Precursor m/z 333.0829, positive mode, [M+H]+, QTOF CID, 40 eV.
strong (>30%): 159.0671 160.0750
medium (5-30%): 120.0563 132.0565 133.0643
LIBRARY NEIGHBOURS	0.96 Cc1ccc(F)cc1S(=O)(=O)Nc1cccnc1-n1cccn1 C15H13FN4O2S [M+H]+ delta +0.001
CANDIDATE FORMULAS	C14H18ClFN2O2S (-1.6 ppm), C11H16ClF3N2O4 (+1.7 ppm), C15H13FN4O2S (+3.9 ppm); 90 CHNOPSFCl formulas within 10 ppm
FORMULA	C15H13FN4O2S
PRECURSOR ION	C15H14FN4O2S+
FRAGMENTS	159.0671 C8H7N4+
SMILES	Cc1ccc(F)c(S(=O)(=O)Nc2cccnc2-n2cccn2)c1
